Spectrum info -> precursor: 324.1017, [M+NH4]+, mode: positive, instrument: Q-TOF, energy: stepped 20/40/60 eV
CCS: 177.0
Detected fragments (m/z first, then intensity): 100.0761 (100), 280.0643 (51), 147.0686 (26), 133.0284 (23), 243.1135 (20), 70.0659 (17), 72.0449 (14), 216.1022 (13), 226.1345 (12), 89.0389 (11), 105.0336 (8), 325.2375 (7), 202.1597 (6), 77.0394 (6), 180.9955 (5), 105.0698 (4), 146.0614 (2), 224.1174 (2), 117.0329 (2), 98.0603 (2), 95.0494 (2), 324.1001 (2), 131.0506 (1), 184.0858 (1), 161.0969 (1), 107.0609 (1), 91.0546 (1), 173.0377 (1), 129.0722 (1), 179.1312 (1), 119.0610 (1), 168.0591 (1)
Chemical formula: C14H14N2O4S. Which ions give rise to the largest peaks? 280.0643 C13H14NO4S+; 100.0761 C5H10NO+; 70.0659 C4H8N+. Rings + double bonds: 9. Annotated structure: CN(C1(C#N)CCOC1)S(=O)(=O)c1cc2ccccc2o1. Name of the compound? N-(3-cyanooxolan-3-yl)-N-methyl-1-benzofuran-2-sulfonamide.
